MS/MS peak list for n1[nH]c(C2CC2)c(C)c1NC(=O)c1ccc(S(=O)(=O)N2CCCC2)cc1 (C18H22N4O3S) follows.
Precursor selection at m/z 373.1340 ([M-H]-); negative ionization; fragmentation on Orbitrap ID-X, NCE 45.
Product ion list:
m/z 162.0668 : 100.0 [C8H8N3O-], 164.0824 : 6.2 [C8H10N3O-], 239.1060 : 47.9, 243.1009 : 2.1, 271.0958 : 4.1, 373.1341 : 8.3 [C18H21N4O3S-].
